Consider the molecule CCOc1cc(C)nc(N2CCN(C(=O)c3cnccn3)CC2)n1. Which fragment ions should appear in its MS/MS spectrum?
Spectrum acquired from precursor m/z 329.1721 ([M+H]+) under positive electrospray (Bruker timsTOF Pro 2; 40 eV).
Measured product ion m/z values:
strong (>30%): 152.0828 [C7H10N3O+] 150.0670 [C7H8N3O+] 107.0247 [C5H3N2O+] 79.0297 [C4H3N2+]
medium (5-30%): 329.1732 [C16H21N6O2+] 301.1417 [C14H17N6O2+] 283.1308 [C14H15N6O+] 258.0990 214.1092 193.1089 [C9H13N4O+] 180.1139 [C9H14N3O+] 178.0983 [C9H12N3O+] 176.0829 [C9H10N3O+] 109.0404 [C5H5N2O+] 106.0405 [C5H4N3+] 84.0453 [C4H6NO+]
weak (<5%): 311.1624 [C16H19N6O+] 218.1049 175.0984 [C9H11N4+] 132.0565 [C7H6N3+]
